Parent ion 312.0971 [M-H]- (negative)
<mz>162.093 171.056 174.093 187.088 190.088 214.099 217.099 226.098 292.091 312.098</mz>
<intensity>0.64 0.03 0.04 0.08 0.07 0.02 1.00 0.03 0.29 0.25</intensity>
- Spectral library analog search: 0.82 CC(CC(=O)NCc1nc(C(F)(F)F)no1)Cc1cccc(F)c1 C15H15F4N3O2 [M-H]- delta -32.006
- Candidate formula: C14H14F3N3O2
- Main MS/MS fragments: 292.091 C14H12F2N3O2-; 174.093 C11H12NO-; 162.093 C10H12NO-
- Structure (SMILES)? CC(C)c1ccc(C(=O)NCc2nc(C(F)(F)F)no2)cc1
- Instrument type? Bruker timsTOF Pro 2
- Energy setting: stepped 20/40/60 eV
- CCS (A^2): 175.2
